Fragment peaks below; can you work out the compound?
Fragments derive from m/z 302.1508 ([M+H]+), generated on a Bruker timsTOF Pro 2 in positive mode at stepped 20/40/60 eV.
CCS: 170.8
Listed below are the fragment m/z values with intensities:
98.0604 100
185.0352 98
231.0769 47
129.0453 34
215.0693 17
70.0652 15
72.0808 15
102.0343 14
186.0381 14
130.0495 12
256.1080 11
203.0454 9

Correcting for [M+H]+, the parent compound comes out at 302.1508 - 1.0073 = 301.1435 Da.
At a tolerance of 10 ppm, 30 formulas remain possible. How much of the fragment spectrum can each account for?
C16H19N3O3 +2.9 ppm, 84%
C11H20ClN7O +5.8 ppm, 56%
C10H20N7O2P +6.4 ppm, 59%
C9H16FN9O2 +8.1 ppm, 70%
Fragment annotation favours C16H19N3O3, with a +2.9 ppm error and RDBE of 9.
Taking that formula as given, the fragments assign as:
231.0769 C12H11N2O3+, loss of C4H9N
185.0352 C10H5N2O2+, loss of C6H15NO
129.0453 C8H5N2+, loss of C8H15NO3
98.0604 C5H8NO+, loss of C11H12N2O2
70.0652 C4H8N+, loss of C12H12N2O3
Answer: C16H19N3O3, C=CCN(C)C(=O)Nc1c(C(=O)OCC)[nH]c2ccccc12
A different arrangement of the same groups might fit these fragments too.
